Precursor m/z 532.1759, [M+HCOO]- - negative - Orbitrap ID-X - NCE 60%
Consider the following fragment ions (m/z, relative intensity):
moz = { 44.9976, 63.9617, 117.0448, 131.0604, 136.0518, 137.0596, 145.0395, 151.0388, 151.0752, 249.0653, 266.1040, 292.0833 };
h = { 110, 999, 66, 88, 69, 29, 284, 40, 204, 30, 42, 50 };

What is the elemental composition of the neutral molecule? C24H29N3O6S. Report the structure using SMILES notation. COc1cc(CS(=O)(=O)c2nc3ccccc3n2CC(=O)N2CC(C)OC(C)C2)cc(OC)c1.
